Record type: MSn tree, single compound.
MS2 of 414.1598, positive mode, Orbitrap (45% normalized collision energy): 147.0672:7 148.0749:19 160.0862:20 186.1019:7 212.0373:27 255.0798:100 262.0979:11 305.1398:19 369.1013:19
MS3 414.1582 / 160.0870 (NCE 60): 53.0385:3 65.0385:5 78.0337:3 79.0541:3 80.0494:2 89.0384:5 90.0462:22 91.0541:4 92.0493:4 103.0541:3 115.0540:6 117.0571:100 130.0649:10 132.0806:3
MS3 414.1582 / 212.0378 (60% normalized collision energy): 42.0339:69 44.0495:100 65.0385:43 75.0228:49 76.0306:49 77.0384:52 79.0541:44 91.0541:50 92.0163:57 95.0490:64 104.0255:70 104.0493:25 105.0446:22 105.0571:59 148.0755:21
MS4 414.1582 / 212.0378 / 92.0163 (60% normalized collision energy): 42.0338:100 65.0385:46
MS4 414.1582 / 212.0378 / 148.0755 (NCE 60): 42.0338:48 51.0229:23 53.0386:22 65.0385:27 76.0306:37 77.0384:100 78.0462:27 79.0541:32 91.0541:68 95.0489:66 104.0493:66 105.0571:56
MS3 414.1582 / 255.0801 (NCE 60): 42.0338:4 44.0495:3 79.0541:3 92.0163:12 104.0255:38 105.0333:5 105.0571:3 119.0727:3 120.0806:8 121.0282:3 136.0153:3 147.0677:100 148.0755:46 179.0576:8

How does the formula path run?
C20H24N5O3S+, minus C11H14N2O3S gives C9H10N3+
C20H24N5O3S+, minus C11H14N4 gives C9H10NO3S+, minus C7H4O2 gives C2H6NOS+
C20H24N5O3S+, minus C11H14N4 gives C9H10NO3S+, minus O2S gives C9H10NO+
C20H24N5O3S+, minus C9H9N3 gives C11H15N2O3S+
ADDUCT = [M+H]+
FORMULA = C20H23N5O3S
SMILES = c1cc(C(=O)NCCn2nc(-c3cccnc3)cc2C)ccc1S(=O)(=O)N(C)C
